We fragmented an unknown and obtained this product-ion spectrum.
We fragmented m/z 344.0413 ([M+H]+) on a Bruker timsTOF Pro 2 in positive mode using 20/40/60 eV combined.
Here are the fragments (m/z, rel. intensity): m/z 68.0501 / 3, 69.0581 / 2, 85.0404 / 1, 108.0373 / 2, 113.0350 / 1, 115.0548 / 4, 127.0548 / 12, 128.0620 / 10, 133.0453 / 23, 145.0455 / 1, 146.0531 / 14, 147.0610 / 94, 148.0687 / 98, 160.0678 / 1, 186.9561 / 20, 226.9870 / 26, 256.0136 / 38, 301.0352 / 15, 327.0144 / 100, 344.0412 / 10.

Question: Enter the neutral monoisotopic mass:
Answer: 343.0332
Question: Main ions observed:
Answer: 327.0144 C13H13BrFN2O2+, 256.0136 C11H12BrFN+, 226.9870 C10H9BrF+, 148.0687 C10H9F+, 147.0610 C10H8F+
Question: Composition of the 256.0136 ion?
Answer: C11H12BrFN+
Question: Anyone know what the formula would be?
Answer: C13H15BrFN3O2
Question: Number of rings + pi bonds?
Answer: 7
Question: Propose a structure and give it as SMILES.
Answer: NC(=O)NC(=O)CN1CCCC1c1ccc(Br)c(F)c1
